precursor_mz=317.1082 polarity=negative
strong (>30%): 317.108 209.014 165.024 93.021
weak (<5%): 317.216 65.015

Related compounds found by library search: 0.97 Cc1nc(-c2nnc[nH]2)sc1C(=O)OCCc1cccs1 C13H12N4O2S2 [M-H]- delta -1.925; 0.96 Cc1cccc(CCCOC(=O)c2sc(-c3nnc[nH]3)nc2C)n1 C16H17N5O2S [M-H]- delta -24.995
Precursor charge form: [M-H]-
Molecular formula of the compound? C15H18N4O2S
Which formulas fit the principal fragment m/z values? 209.014 C7H5N4O2S-; 165.024 C6H5N4S-
Suggested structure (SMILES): C#CCC(OC(=O)c1sc(-c2nnc[nH]2)nc1C)C(C)(C)C
Which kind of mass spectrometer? Bruker timsTOF Pro 2
Collision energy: stepped 20/40/60 eV
CCS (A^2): 183.9
